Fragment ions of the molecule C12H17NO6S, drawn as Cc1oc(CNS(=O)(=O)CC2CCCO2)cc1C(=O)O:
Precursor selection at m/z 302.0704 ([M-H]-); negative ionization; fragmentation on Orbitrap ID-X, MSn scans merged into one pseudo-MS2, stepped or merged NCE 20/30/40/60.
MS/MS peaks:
61.9705 17 NOS- / 63.9623 22 O2S- / 64.9700 3 HO2S- / 78.9732 75 HNO2S- / 79.9810 29 H2NO2S- / 81.0219 18 / 93.0345 18 C6H5O- / 110.0611 51 C6H8NO- / 137.0241 23 C7H5O3- / 149.0276 8 C5H9O3S- / 164.0386 100 C5H10NO3S- / 302.0702 16 C12H16NO6S-
